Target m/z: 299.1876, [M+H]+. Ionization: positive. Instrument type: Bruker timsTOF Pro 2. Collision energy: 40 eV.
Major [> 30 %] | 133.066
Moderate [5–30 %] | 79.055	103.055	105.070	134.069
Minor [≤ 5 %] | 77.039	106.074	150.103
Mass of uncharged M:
298.1794
Which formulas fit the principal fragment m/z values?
133.066 C9H9O+; 105.070 C8H9+; 79.055 C6H7+
Annotation, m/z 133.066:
C9H9O+
Product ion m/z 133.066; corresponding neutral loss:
C8H14N4
What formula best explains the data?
C17H22N4O
Structural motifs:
amide; benzene ring; piperidine
Proposed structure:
CCc1ccc(C(=O)N2CCCC(c3nncn3C)C2)cc1
